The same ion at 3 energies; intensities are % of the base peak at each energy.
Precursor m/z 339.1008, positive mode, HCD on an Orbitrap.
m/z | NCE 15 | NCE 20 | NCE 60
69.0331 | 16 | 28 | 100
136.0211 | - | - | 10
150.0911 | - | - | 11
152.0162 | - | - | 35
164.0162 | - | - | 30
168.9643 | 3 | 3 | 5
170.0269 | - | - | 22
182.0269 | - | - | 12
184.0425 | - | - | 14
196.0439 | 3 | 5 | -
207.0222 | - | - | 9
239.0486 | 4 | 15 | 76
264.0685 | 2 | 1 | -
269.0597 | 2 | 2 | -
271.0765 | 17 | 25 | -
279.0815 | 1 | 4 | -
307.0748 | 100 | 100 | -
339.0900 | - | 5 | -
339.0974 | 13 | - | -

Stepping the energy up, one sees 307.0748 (C14H15N2O4S+) lose its lead to 69.0331 (C4H5O+).
- What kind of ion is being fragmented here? [M+H]+
- Key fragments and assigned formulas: 307.0748 C14H15N2O4S+, 271.0765 C11H15N2O4S+, 239.0486 C10H11N2O3S+, 184.0425 C8H10NO2S+, 182.0269 C8H8NO2S+, 170.0269 C7H8NO2S+, 164.0162 C8H6NOS+, 152.0162 C7H6NOS+
- MolecularFormula: C15H18N2O5S
- What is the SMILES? COC(=O)c1c(NC(=O)C2CC2)sc2c1CCN(C(=O)OC)C2
